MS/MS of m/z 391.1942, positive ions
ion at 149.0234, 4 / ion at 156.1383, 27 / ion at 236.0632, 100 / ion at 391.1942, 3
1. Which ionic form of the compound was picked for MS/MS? [M+H]+
2. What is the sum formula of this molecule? C20H24F2N4O2
3. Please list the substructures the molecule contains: urea, benzene ring, piperidine, pyrazole, aryl fluoride
4. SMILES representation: C1CCN(C(=O)Nc2cc(-c3ccc(F)cc3F)nn2C)CC12CCOCC2
5. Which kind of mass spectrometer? Orbitrap ID-X
6. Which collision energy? NCE 30%
